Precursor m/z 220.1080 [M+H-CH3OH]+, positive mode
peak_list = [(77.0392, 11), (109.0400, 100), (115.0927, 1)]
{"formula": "C12H17N3O3", "fragments": "109.0400 C5H5N2O+, 77.0392 C6H5+", "smiles": "COC(=O)CC(NC(=O)c1cc(C)n[nH]1)C1CC1", "instrument": "Bruker timsTOF Pro 2", "collision_energy": "60 eV", "ccs": "147.3"}
